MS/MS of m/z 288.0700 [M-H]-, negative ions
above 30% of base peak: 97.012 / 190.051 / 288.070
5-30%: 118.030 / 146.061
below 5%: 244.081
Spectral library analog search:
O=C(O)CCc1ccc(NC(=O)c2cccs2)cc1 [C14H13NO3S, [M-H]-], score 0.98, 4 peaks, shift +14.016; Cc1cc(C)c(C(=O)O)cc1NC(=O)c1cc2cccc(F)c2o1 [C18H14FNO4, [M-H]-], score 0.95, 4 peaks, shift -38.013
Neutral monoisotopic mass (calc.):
289.0773
Formulas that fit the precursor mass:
C15H15NO3S (0.0 ppm), C13H17F2NS2 (+0.8 ppm), C7H19N3O5S2 (+2.3 ppm), C11H15NO8 (-8.6 ppm); 38 CHNOPSFCl formulas within 10 ppm
Assigned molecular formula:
C15H15NO3S
Which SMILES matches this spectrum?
Cc1ccc(C(=O)Nc2ccc(CCC(=O)O)cc2)s1
Q: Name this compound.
3-[4-(5-methylthiophene-2-amido)phenyl]propanoic acid
Instrument:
Bruker timsTOF Pro 2
Collision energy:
20/40/60 eV combined
Collision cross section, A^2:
173.4
